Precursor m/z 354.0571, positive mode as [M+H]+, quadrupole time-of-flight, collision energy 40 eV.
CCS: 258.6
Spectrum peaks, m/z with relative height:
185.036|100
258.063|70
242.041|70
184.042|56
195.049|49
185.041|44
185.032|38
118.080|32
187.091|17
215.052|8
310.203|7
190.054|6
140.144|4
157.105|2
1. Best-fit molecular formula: C16H16ClNO4S
2. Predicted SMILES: COC(=O)C(NC(=O)Cc1ccsc1)c1ccc(OC)c(Cl)c1
